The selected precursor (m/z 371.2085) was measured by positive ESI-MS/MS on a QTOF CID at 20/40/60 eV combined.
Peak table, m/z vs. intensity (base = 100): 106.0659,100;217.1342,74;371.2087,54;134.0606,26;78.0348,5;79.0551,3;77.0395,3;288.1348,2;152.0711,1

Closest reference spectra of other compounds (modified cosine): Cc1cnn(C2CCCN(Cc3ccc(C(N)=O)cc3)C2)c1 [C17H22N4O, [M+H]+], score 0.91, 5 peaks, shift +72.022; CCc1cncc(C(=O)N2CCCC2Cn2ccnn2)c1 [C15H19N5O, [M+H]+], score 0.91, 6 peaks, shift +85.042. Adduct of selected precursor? [M+H]+. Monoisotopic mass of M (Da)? 370.2005. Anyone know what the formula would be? C20H26N4O3. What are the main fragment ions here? 217.1342 C13H17N2O+, 134.0606 C8H8NO+, 106.0659 C7H8N+, 78.0348 C5H4N+. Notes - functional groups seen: amide; pyridine; piperidine. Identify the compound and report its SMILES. CCc1cccnc1C(=O)N1CCCCC1c1nnc(C2CCOCC2)o1.
